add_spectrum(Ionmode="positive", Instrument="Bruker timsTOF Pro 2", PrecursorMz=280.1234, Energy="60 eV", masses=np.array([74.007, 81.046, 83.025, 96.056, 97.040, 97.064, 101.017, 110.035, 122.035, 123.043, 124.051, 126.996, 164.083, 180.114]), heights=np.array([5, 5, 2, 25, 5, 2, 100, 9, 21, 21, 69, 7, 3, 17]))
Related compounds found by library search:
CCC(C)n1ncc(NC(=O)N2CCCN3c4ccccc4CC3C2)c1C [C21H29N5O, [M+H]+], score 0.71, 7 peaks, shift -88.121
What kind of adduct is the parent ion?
[M+H]+
Which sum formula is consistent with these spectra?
C12H17N5OS
Main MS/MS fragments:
124.051 C5H6N3O+, 123.043 C5H5N3O+, 122.035 C5H4N3O+, 101.017 C3H5N2S+, 96.056 C4H6N3+
Deduced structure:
CC(C)(C)Cc1cc(NC(=O)Nc2nccs2)n[nH]1
Common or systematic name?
3-[5-(2,2-dimethylpropyl)-1H-pyrazol-3-yl]-1-(1,3-thiazol-2-yl)urea
